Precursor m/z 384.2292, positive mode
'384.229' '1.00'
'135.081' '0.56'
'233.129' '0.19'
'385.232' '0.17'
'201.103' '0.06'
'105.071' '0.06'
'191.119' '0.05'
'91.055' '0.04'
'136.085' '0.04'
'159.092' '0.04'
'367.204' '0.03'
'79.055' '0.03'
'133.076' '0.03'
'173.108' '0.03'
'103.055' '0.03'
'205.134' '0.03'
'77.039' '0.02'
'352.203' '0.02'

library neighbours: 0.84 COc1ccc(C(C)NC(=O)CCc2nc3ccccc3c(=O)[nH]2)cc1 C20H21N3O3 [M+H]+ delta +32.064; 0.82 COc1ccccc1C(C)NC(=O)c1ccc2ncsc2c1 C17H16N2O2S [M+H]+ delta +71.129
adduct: [M+H]+
formula: C22H29N3O3
diagnostic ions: 91.055 = benzyl/tropylium
smiles: COCCn1nccc1C12CCC(C1)C2C(=O)NCc1cc(C)cc(OC)c1
name: N-[(3-methoxy-5-methylphenyl)methyl]-1-[1-(2-methoxyethyl)-1H-pyrazol-5-yl]bicyclo[2.1.1]hexane-5-carboxamide
instrument: Bruker timsTOF Pro 2
collision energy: 20/40/60 eV combined
ccs: 196.7
